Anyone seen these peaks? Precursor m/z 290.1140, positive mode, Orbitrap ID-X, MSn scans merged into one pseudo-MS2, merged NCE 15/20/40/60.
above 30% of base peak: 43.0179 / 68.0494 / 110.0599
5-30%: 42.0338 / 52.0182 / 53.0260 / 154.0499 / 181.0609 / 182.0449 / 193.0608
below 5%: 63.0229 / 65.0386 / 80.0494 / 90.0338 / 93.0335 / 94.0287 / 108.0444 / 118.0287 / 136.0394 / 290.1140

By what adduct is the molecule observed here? [M+H]+. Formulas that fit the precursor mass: C14H15N3O4 (+1.6 ppm), C8H21Cl2N5O2 (-1.8 ppm), C10H22F2NO2PS (-3.4 ppm); 17 CHNOPSFCl formulas within 5 ppm. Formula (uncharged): C14H15N3O4. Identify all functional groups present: carboxylic acid, amide, pyridine. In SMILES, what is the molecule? Cc1nc(C(=O)NCc2c(C)noc2C)ccc1C(=O)O.
